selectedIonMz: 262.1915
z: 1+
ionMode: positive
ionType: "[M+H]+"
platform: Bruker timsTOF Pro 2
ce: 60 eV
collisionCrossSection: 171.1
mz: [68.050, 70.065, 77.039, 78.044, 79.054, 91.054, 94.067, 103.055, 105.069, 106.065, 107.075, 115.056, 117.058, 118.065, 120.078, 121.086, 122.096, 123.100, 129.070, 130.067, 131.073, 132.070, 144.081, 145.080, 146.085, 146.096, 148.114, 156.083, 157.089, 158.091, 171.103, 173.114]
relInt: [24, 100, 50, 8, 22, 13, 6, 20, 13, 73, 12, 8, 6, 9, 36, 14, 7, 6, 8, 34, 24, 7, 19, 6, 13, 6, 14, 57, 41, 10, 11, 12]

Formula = C15H23N3O
Groups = amide, secondary amine, tertiary amine, benzene ring, pyrrolidine
Smiles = Cc1cc(CN(C)C)cc(NC(=O)C2CCCN2)c1
